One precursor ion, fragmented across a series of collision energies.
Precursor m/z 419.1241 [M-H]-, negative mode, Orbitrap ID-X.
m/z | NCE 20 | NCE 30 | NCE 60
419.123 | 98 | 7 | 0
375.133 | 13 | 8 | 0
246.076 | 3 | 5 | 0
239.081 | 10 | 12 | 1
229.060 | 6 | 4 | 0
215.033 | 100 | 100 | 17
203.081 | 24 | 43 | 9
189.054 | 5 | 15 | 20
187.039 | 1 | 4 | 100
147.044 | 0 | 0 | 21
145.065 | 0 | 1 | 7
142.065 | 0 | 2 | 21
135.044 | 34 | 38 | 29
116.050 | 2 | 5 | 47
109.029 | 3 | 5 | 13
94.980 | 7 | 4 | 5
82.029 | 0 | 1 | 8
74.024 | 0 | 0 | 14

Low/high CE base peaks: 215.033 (C12H7O4-) / 187.039 (C11H7O3-).
Fragments	375.133 C22H19N2O4-, 215.033 C12H7O4-, 203.081 C11H11N2O2-, 189.054 C11H9O3-, 187.039 C11H7O3-, 147.044 C9H7O2-, 142.065 C10H8N-, 135.044 C8H7O2-
Formula	C23H20N2O6
Class	Organic acids and derivatives / Carboxylic acids and derivatives
Smiles	Cc1c(CC(=O)NC(Cc2c[nH]c3ccccc23)C(=O)O)c(=O)oc2cc(O)ccc12
Name	EiM07-20340
